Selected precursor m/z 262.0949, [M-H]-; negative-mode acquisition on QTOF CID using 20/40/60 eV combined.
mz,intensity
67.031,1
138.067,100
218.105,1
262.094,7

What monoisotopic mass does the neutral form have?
263.1018
Molecular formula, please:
C11H13N5O3
Elucidated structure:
CCn1nccc1C(=O)Nc1ccn(CC(=O)O)n1
